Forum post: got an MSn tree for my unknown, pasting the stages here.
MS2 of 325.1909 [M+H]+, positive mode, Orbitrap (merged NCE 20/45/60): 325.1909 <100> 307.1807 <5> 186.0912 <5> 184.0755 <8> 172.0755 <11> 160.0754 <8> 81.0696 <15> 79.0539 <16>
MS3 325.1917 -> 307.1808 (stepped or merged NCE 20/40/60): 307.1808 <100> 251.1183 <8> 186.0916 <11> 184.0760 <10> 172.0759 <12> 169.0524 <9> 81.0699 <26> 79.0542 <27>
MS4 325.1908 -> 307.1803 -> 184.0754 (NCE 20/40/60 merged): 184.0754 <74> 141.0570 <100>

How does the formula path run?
C20H25N2O2+ -(H2O)-> C20H23N2O+ -(C8H13N)-> C12H10NO+
Q: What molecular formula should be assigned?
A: C20H24N2O2
Q: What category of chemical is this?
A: Alkaloids and derivatives > Cinchona alkaloids
Q: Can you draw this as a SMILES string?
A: C=CC1CN2CCC1CC2C(O)c1ccnc2ccc(OC)cc12
Q: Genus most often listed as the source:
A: Cinchona
